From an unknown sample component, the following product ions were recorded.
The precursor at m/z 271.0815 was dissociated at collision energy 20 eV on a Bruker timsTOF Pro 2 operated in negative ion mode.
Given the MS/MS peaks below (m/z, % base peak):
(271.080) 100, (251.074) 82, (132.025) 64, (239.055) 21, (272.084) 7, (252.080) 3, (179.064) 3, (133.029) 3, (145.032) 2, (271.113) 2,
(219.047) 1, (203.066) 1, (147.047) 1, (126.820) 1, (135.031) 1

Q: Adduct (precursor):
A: [M-H]-
Q: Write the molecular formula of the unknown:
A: C11H11F3N4O
Q: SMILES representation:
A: c1(NCc2cc(F)ccc2OC)nnc(C(F)F)[nH]1
